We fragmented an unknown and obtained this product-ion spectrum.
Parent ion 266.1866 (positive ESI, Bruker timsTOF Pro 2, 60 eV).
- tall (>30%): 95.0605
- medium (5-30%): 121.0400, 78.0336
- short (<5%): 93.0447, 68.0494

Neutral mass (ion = [M+H]+): 266.1866 - 1.0073 = 265.1793 Da.
Exam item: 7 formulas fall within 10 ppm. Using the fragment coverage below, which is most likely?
C14H23N3O2 +1.1 ppm, 100%
C7H23N9S -1.5 ppm, 2%
C9H24ClN7 +4.3 ppm, 15%
C12H28NO3P -5.1 ppm, 84%
C13H28ClNO2 -5.8 ppm, 18%
C14H23N3O2 explains the most fragment signal, so it is taken as the formula (+1.1 ppm, 5 rings plus double bonds).
Assign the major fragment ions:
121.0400 C6H5N2O+, loss of C8H19NO
95.0605 C5H7N2+, loss of C9H17NO2
93.0447 C5H5N2+, loss of C9H19NO2
78.0336 C5H4N+, loss of C9H20N2O2
Fragment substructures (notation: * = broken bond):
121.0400 *C(=O)Nc1ccncc1
95.0605 *Nc1ccncc1
93.0447 *Nc1ccncc1
78.0336 *c1ccncc1
The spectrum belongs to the C14H23N3O2 compound CCCC(O)(CCC)CNC(=O)Nc1ccncc1.
